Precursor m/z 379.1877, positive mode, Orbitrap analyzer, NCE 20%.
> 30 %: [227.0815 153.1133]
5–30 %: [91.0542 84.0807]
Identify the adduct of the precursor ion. [M+H]+
Which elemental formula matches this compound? C20H22N6O2
Structural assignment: O=C(Nc1cccn(Cc2ccccc2)c1=O)N1CCC(n2ccnn2)CC1
